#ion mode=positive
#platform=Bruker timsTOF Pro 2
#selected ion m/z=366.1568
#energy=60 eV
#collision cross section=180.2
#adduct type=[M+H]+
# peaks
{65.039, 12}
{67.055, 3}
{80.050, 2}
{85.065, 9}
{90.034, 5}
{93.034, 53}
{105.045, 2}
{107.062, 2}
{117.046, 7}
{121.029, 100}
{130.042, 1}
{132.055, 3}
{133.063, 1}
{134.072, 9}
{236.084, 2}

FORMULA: C19H19N5O3
SMILES: O=C(Nc1cccc(-n2cnnn2)c1)c1ccc(OCC2CCCO2)cc1
